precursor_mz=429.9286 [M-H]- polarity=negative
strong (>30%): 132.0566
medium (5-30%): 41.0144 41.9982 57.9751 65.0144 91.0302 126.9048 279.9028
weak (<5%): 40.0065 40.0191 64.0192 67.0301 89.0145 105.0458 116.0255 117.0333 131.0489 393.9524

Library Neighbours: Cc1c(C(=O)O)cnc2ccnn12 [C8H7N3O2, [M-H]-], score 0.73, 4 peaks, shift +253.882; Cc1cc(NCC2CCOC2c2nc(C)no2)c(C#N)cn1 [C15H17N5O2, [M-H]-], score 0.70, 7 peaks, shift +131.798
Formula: C14H11ClIN3OS
Smiles: c1c(C)ccnc1NC(=S)NC(=O)c1cc(I)ccc1Cl
Instrument: Orbitrap ID-X, MSn scans merged into one pseudo-MS2
Collision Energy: stepped or merged NCE 15/20/40/60
